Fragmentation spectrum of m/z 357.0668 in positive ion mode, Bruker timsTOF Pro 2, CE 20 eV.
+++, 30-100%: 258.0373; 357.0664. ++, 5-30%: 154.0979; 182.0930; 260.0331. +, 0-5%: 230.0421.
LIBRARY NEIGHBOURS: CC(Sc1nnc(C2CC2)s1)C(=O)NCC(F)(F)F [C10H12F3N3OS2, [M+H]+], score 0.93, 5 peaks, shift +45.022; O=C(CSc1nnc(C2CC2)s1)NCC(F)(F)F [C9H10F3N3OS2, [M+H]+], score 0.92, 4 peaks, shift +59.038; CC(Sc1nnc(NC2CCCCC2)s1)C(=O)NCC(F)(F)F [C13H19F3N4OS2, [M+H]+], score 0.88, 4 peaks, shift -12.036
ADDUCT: [M+H]+
NEUTRAL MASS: 356.0589
CANDIDATE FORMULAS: C11H15F3N4O2S2 (+1.9 ppm), C12H18ClFN2O5S (-3.9 ppm), C11H12F4N4O3S (+8.1 ppm), C16H15F2O5P (-8.4 ppm), C16H15F3N2S2 (-9.4 ppm); 146 CHNOPSFCl formulas within 10 ppm
FORMULA: C11H15F3N4O2S2
FRAGMENTS: 258.0373 C9H12N3O2S2+
SMILES: CC(Sc1nnc(N2CCOCC2)s1)C(=O)NCC(F)(F)F
